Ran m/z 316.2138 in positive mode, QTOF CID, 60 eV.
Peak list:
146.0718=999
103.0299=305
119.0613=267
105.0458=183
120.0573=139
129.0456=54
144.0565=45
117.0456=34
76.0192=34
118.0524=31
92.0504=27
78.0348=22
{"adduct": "[M+H]+", "neutral_mass": "315.2059", "formula": "C17H25N5O", "fragments": "146.0718 C8H8N3+, 144.0565 C8H6N3+, 129.0456 C8H5N2+, 120.0573 C6H6N3+, 119.0613 C7H7N2+, 117.0456 C7H5N2+, 105.0458 C6H5N2+, 103.0299 C6H3N2+", "smiles": "CCN1CCCC(CNC(=O)CN(C)c2ccc(C#N)cn2)C1"}
